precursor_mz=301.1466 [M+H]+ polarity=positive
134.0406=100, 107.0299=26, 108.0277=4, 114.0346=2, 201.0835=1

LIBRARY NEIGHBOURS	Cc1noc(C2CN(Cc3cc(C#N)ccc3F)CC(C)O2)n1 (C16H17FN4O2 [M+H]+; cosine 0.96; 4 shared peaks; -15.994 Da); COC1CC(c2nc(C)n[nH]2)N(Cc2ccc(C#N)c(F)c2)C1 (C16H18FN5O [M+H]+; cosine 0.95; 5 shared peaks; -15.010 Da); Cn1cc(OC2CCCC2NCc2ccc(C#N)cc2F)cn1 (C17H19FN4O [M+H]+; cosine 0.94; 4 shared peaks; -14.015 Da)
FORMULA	C16H17FN4O
FRAGMENTS	134.0406 C8H5FN+, 107.0299 C7H4F+
SMILES	COC1CC(c2ncc[nH]2)N(Cc2cccc(C#N)c2F)C1
INSTRUMENT	Bruker timsTOF Pro 2
COLLISION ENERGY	60 eV
CCS	169.3
